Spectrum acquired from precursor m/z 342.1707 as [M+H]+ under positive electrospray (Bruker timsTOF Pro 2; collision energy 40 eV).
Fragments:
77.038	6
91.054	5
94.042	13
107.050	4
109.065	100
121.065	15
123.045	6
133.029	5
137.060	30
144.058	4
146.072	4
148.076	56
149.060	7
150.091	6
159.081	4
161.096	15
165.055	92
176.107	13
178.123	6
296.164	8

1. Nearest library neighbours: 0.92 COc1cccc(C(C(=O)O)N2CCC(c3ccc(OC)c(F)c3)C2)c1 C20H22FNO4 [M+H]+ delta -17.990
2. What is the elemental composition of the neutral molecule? C20H23NO4
3. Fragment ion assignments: 165.055 C9H9O3+; 148.076 C9H10NO+; 109.065 C7H9O+
4. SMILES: COc1ccc(C2CCN(C(C(=O)O)c3cccc(OC)c3)C2)cc1
5. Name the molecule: 2-(3-methoxyphenyl)-2-[3-(4-methoxyphenyl)pyrrolidin-1-yl]acetic acid
